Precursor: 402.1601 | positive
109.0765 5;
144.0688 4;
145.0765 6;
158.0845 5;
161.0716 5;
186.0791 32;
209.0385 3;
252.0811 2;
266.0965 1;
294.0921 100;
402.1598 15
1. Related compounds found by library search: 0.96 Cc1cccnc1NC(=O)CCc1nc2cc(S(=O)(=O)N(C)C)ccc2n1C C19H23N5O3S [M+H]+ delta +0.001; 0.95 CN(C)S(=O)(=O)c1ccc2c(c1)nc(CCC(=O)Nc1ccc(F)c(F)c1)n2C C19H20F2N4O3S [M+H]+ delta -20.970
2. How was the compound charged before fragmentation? [M+H]+
3. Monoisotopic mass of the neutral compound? 401.1522
4. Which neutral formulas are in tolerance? C16H30ClFNO5P (-1.5 ppm), C19H23N5O3S (+1.7 ppm), C18H25ClFN3O4 (+2.6 ppm), C18H28ClF4NS (-9.7 ppm); 119 CHNOPSFCl formulas within 10 ppm
5. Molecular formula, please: C19H23N5O3S
6. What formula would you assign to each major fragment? 294.0921 C13H16N3O3S+; 161.0716 C9H9N2O+; 158.0845 C10H10N2+; 145.0765 C9H9N2+; 109.0765 C6H9N2+
7. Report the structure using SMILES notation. n1ccc(C)cc1NC(=O)CCc1nc2cc(S(=O)(=O)N(C)C)ccc2n1C
8. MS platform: Bruker timsTOF Pro 2
9. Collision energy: stepped 20/40/60 eV
10. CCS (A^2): 196.2
